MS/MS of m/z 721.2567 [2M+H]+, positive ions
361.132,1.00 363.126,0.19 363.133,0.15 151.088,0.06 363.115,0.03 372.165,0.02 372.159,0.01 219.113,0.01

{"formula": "C19H21ClN2O3", "rdbe": "10", "smiles": "CC(=O)Nc1ccc(NC(=O)CCCOc2ccc(Cl)cc2C)cc1", "name": "4-(4-chloro-2-methylphenoxy)-N-(4-acetamidophenyl)butanamide", "instrument": "Bruker timsTOF Pro 2", "collision_energy": "20 eV", "ccs": "257.5"}
